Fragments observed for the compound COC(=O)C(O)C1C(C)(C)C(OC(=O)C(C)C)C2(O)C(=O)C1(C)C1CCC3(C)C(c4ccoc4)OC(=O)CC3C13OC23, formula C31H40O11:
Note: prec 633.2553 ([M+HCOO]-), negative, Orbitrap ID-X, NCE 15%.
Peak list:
30-100%: m/z 87.0447 [C4H7O2-], 327.1202, 467.1702 [C26H27O8-], 499.1967 [C27H31O9-]
